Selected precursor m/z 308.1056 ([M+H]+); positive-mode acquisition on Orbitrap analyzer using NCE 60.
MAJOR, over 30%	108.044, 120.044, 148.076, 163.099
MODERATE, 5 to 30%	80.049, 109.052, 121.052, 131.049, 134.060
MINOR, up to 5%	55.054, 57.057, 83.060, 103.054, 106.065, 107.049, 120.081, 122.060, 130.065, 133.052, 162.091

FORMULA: C14H17N3O3S
RDBE: 8
SMILES: CCC1CN(S(=O)(=O)c2cn(C)cn2)c2ccccc2O1
